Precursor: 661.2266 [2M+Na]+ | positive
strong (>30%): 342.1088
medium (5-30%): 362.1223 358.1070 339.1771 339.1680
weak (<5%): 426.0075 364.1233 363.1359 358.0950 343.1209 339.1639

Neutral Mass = 319.1182
Formula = C16H13N7O
Instrument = Bruker timsTOF Pro 2
Collision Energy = 20 eV
Ccs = 258.4
